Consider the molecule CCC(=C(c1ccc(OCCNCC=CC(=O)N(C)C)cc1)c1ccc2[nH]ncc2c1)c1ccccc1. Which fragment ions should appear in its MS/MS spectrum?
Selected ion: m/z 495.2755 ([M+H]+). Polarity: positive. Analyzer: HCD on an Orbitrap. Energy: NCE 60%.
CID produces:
232.0994,0.20 = C16H12N2+
169.0759,0.31 = C11H9N2+
129.0694,0.39 = C10H9+
112.0754,1.00 = C6H10NO+
110.0598,0.90 = C6H8NO+
84.0806,0.57 = C5H10N+
82.0648,0.68 = C5H8N+
